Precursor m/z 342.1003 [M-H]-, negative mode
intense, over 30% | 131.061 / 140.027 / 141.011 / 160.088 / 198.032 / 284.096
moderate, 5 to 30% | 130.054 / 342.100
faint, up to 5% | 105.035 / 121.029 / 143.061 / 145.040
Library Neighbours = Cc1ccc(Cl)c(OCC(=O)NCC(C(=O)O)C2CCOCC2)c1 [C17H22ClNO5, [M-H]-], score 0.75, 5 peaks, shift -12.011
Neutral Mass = 343.1088
Candidate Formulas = C16H14FN5O3 (-1.4 ppm), C19H21NOS2 (+3.3 ppm), C18H18ClN3O2 (-3.4 ppm); 36 CHNOPSFCl formulas within 5 ppm
Formula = C18H18ClN3O2
Precursor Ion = C18H17ClN3O2-
Fragments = 141.011 C7H6ClO-, 140.027 C7H7ClN-, 131.061 C8H7N2-
Name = N-[2-(1H-benzimidazol-2-yl)ethyl]-2-(4-chloro-2-methylphenoxy)acetamide
Smiles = Cc1cc(Cl)ccc1OCC(=O)NCCc1nc2ccccc2[nH]1
Instrument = Orbitrap ID-X, MSn scans merged into one pseudo-MS2
Collision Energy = stepped or merged NCE 20/30/40/60
